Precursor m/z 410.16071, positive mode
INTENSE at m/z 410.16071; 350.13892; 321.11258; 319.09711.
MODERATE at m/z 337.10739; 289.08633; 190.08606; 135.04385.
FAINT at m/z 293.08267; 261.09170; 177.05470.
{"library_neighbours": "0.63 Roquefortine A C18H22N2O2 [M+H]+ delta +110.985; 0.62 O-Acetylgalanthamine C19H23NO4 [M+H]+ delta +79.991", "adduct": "[M+H]+", "neutral_mass": "409.1525", "formula": "C23H23NO6", "fragments": "350.13892 C21H20NO4+; 321.11258 C20H17O4+; 319.09711 C20H15O4+; 289.08633 C19H13O3+; 135.04385 C8H7O2+", "neutral_losses": "C2H4O2 (acetic acid) to 350.13892", "class": "Hexahydrobenzophenanthridine alkaloids", "np_class": "Alkaloids > Tyrosine alkaloids > Isoquinoline alkaloids", "smiles": "CC(=O)OC1Cc2cc3c(cc2C2N(C)Cc4c(ccc5c4OCO5)C12C)OCO3", "name": "Acetylcorynoline", "main_genus": "Corydalis", "instrument": "Orbitrap ID-X", "collision_energy": "NCE 20%"}
